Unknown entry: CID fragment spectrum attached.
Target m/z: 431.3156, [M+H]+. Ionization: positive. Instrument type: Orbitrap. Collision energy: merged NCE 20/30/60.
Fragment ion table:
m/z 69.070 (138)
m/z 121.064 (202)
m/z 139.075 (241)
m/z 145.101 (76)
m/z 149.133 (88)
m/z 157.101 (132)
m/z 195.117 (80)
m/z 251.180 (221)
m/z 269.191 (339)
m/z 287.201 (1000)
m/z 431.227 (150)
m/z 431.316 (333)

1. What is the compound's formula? C27H42O4
2. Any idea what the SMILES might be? CC1CCC2(OC1)OC1CC3C4CC=C5CC(O)CC(O)C5(C)C4CCC3(C)C1C2C
3. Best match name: (25RS)-Ruscogenin
4. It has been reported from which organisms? Tribulus terrestris, Sansevieria hyacinthoides, among others
